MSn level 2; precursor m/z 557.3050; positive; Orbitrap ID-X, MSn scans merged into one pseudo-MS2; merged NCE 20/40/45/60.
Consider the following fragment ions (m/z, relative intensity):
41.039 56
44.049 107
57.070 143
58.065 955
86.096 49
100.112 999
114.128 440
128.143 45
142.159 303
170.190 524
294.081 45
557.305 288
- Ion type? [M+H]+
- Write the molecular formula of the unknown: C31H44N2O5S
- Informative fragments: 57.070 = butyl cation
- Compound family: Organooxygen compounds / Carbonyl compounds
- Give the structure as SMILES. c1c(NS(C)(=O)=O)ccc2oc(CCCC)c(C(=O)c3ccc(OCCCN(CCCC)CCCC)cc3)c12
- Name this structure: Dronedarone
